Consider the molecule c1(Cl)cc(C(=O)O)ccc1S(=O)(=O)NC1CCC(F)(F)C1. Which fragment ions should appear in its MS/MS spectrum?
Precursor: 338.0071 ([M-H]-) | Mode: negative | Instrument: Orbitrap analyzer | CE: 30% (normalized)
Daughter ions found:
Strong (over 30%):
174.9619 189.9728 274.0103 294.0166
Medium (5 to 30%):
254.0043
Weak (up to 5%):
82.9602 98.0406 126.0110 210.0481 238.0339 258.0400 274.0454
